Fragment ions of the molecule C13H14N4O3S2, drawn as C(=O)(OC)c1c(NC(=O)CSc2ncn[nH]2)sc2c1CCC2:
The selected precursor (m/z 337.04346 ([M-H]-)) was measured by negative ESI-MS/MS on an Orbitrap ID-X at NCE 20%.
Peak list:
# over 30%
139.99156
# 5 to 30%
337.04251; 196.04279; 164.01668
